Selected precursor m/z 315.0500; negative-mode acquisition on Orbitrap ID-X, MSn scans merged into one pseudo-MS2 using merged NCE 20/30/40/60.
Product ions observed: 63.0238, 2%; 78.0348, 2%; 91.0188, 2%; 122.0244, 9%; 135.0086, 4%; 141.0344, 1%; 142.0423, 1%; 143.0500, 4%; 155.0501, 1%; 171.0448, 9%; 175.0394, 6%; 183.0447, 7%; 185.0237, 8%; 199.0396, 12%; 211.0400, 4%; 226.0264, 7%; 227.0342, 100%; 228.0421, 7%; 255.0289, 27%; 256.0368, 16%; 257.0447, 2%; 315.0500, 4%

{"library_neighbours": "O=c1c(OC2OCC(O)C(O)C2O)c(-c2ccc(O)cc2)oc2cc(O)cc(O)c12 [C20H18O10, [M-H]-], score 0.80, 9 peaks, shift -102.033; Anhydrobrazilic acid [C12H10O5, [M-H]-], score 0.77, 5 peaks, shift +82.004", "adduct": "[M+HCOO]-", "formula": "C15H10O5", "precursor_ion": "C16H11O7-", "class": "Anthraquinones", "groups": "ketone, phenol, benzene ring", "name": "emodin", "smiles": "c1c(O)cc2c(c1O)C(=O)c1c(O)cc(C)cc1C2=O", "reported_from": "Senna alata, Cassia javanica, Senna sophera and 125 more"}
